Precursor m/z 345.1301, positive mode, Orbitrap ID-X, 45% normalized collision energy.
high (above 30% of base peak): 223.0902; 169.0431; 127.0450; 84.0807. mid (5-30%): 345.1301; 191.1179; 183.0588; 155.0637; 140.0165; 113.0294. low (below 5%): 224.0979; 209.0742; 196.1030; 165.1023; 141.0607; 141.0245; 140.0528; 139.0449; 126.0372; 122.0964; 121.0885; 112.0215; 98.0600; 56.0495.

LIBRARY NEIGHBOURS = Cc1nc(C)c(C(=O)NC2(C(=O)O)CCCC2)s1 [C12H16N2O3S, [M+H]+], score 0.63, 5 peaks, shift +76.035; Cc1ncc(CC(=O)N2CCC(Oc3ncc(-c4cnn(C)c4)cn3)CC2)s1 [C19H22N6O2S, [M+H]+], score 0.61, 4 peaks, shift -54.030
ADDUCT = [M+H]+
NEUTRAL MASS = 344.1228
CANDIDATE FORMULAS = C15H24N2O3S2 (0.0 ppm), C10H25ClN6OS2 (+2.5 ppm), C13H29O4PS2 (-4.8 ppm), C16H25O4PS (+5.0 ppm); 39 CHNOPSFCl formulas within 5 ppm
FORMULA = C15H24N2O3S2
FRAGMENTS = 223.0902 C11H15N2OS+; 127.0450 C6H9NS+; 84.0807 C5H10N+
DIAGNOSTIC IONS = 84.0807 = tetrahydropyridinium (piperidine type)
SMILES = Cc1nc(C)c(C(=O)N2CCC(S(=O)(=O)CC(C)C)CC2)s1
